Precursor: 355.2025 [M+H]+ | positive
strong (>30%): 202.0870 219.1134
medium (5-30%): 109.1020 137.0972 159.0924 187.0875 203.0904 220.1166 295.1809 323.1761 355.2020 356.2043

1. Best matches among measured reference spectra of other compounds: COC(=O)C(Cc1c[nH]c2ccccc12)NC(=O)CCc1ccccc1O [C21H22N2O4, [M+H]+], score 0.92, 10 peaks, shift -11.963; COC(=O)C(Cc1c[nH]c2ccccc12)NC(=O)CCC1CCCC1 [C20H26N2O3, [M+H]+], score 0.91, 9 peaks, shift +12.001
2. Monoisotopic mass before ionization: 354.1943
3. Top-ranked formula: C21H26N2O3
4. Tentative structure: COC(=O)C(Cc1c[nH]c2ccccc12)NC(=O)CC1CC2CCC1C2
5. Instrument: Bruker timsTOF Pro 2
6. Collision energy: 20 eV
7. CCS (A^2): 182.5
